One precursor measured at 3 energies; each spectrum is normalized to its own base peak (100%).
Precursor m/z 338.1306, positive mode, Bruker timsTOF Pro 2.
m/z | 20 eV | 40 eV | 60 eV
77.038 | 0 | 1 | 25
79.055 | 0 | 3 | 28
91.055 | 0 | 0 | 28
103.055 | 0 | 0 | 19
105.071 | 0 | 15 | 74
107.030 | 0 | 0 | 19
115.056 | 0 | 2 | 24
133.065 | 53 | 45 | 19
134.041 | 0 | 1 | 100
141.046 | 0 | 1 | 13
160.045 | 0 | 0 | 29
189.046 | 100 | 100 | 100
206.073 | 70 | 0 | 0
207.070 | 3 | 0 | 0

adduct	[M+H]+
fragments	206.073 C10H9FN3O+, 189.046 C10H6FN2O+, 160.045 C9H5FN2+, 79.055 C6H7+, 77.038 C6H5+
formula	C19H16FN3O2
name	1-(4-fluorophenyl)-N-(2-hydroxy-2,3-dihydro-1H-inden-1-yl)-1H-pyrazole-3-carboxamide
smiles	O=C(NC1c2ccccc2CC1O)c1ccn(-c2ccc(F)cc2)n1
